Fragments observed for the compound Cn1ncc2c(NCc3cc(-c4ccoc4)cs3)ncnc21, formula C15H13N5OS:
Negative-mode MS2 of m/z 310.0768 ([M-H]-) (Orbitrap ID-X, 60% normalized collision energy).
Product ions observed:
# tall (> 30 %)
149.006 [C8H5OS-]
# medium (5–30 %)
41.003, 121.011 [C7H5S-], 121.051 [C5H5N4-], 122.990, 147.998, 148.062 [C6H6N5-]
# short (≤ 5 %)
65.014, 106.028, 117.034, 120.003 [C7H4S-], 146.046 [C6H4N5-]
